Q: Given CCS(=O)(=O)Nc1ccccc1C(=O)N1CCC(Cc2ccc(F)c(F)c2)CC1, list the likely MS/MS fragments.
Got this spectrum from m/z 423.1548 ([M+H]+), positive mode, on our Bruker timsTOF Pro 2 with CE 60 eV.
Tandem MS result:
329.1472 5
212.1256 17
210.1101 13
165.9962 100
127.0359 8
120.0447 9
119.0372 12
110.0065 16
Ion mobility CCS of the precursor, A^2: 192.9
